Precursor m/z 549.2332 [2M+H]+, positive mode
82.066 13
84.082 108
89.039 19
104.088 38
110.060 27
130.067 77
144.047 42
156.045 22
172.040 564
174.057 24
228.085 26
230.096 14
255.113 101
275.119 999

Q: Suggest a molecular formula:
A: C15H15FN2O2
Q: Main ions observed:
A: 275.119 C15H16FN2O2+; 255.113 C15H15N2O2+; 172.040 C10H6NO2+; 130.067 C6H9FNO+; 84.082 C5H10N+
Q: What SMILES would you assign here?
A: O=C(c1c[nH]c(=O)c2ccccc12)N1CCCC(F)C1
Q: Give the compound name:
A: 4-(3-fluoropiperidine-1-carbonyl)-1,2-dihydroisoquinolin-1-one
Q: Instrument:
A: Bruker timsTOF Pro 2
Q: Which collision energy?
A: 60 eV
Q: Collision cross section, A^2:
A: 221.6
